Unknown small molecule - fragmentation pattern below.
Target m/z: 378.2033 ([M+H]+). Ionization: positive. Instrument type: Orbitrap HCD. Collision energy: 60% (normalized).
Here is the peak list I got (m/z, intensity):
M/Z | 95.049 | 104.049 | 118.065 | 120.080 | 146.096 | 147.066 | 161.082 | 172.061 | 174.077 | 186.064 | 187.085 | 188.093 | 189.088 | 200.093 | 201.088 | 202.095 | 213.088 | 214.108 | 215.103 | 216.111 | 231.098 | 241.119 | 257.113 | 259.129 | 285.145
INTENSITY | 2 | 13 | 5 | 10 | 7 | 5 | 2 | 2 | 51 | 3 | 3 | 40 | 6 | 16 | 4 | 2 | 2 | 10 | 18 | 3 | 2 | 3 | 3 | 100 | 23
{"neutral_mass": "377.1964", "formula": "C20H23N7O", "rdbe": "13", "smiles": "c1ccc(N2CCN(c3nc(N4CCOCC4)c4nccnc4n3)CC2)cc1", "name": "4-[2-(4-phenylpiperazinyl)pteridin-4-yl]morpholine"}
